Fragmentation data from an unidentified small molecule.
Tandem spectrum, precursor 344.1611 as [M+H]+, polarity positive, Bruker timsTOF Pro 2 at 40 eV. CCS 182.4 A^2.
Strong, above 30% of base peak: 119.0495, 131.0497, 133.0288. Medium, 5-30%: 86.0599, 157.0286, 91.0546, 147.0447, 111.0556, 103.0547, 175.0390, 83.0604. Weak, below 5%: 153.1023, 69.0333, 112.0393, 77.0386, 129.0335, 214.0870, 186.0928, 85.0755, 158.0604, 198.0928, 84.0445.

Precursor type [M+H]+; M(neutral) = 344.1611 - 1.0073 = 343.1538 Da.
Note: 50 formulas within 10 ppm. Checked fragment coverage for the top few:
C11H21N9O2S -0.2 ppm, 93%
C18H21N3O4 +1.8 ppm, 100%
C16H18FN7O -5.4 ppm, 98%
C18H22ClN5 -7.4 ppm, 94%
Note: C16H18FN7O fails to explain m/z 175.0390, but C18H21N3O4 accounts for it as C10H7O3+.
The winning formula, C18H21N3O4, shows a +1.8 ppm deviation and RDBE 10.
My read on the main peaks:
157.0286 C10H5O2+, loss of C8H17N3O2
147.0447 C9H7O2+, loss of C9H15N3O2
133.0288 C8H5O2+, loss of C10H17N3O2
131.0497 C9H7O+, loss of C9H15N3O3
119.0495 C8H7O+, loss of C10H15N3O3
91.0546 C7H7+, loss of C11H15N3O4; benzyl/tropylium
86.0599 C4H8NO+, loss of C14H14N2O3
The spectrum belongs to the C18H21N3O4 compound CC(C)c1noc(CCCNC(=O)C2Cc3ccccc3C(=O)O2)n1.
